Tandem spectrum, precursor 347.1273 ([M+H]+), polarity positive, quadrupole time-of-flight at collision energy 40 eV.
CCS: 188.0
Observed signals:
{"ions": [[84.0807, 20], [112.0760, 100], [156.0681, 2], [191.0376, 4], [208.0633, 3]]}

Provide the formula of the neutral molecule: C17H19ClN4O2
Propose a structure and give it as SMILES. Cc1c(NC(=O)C2CCCC(=O)N2C)cnn1-c1cccc(Cl)c1
